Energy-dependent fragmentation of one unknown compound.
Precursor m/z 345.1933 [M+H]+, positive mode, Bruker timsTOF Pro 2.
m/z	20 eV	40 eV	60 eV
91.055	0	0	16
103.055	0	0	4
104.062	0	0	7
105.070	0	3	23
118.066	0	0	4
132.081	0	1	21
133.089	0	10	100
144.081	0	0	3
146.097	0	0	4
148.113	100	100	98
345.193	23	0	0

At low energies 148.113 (C10H14N+) dominates the spectrum; 133.089 (C9H11N+) does so at high energies.
Question: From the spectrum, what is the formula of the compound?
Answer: C18H24N4O3
Question: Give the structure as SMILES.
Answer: Cc1nnc(C2CN(C(=O)C(Cc3ccccc3)N(C)C)CCO2)o1
